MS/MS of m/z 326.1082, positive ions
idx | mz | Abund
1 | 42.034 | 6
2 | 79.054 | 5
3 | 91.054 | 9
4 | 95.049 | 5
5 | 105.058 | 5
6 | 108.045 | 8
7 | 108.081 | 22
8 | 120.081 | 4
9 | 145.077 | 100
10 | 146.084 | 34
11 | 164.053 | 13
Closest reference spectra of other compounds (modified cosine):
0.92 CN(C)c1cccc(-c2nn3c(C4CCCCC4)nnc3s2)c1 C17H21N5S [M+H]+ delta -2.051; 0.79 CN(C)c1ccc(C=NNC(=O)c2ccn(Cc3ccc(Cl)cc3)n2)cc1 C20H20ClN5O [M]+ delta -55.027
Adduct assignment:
[M+H]+
Possible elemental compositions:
C13H16FN5O2S (+0.2 ppm), C12H18ClF2N3O3 (+1.4 ppm), C15H20ClN3OS (-2.0 ppm), C10H14F3N5O4 (+3.5 ppm), C16H15N5OS (+3.7 ppm); 30 CHNOPSFCl formulas within 5 ppm
Molecular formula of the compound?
C16H15N5OS
Fragment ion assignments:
120.081 C8H10N+, 108.081 C7H10N+, 105.058 C7H7N+, 91.054 C7H7+, 79.054 C6H7+, 42.034 C2H4N+
Double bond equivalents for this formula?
12
Can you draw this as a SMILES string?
Cc1occc1-c1nnc2sc(-c3cccc(N(C)C)c3)nn12
MS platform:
Orbitrap ID-X
Collision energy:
60% (normalized)
